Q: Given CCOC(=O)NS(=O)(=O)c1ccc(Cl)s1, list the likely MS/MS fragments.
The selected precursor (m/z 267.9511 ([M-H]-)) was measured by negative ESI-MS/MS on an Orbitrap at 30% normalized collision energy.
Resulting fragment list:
267.950:58 221.908:71 195.929:53 185.932:100 159.953:14 114.941:3 105.975:36 41.998:3
